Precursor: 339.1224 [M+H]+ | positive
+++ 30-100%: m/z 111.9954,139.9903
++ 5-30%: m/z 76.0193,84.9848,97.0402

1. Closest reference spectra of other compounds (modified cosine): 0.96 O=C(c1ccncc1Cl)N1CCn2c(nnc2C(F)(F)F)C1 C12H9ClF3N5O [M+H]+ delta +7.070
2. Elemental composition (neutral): C15H19ClN4O3
3. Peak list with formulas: 139.9903 C6H3ClNO+, 111.9954 C5H3ClN+, 97.0402 C4H5N2O+, 76.0193 C5H2N+
4. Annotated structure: COCCN1C(=O)NC2CN(C(=O)c3ccncc3Cl)CCC21
5. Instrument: Bruker timsTOF Pro 2
6. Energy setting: 60 eV
7. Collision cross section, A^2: 170.9
